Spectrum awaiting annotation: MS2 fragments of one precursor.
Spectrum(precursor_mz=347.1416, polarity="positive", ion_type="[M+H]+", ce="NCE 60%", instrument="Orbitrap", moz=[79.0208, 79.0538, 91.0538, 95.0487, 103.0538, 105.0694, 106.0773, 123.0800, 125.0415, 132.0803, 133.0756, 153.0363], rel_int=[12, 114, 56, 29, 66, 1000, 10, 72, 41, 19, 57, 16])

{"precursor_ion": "C18H23N2O3S+", "fragments": "105.0694 C8H9+; 103.0538 C8H7+; 79.0538 C6H7+", "formula": "C18H22N2O3S", "groups": "amide; sulfonamide; benzene ring", "smiles": "Cc1ccc(C)c(S(=O)(=O)NCC(=O)NCCc2ccccc2)c1", "name": "2-(2,5-dimethylphenylsulfonamido)-N-phenethylacetamide"}
